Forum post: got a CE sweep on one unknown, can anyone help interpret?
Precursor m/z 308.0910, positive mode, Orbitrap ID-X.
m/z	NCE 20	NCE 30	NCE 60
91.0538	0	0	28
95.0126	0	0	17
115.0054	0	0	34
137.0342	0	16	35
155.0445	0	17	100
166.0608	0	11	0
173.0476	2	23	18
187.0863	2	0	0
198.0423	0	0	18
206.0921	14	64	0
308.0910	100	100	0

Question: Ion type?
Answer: [M+H]+
Question: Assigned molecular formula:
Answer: C13H14ClN5O2
Question: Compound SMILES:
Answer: Cn1nc(C(=O)N2CC(Cn3cc(Cl)cn3)C2)ccc1=O
